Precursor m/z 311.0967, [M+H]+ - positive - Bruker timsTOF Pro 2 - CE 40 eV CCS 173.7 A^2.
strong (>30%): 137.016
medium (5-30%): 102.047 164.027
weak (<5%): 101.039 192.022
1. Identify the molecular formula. C15H16ClFN2O2
2. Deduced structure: OCC1CC(F)CN1Cc1coc(-c2cccc(Cl)c2)n1
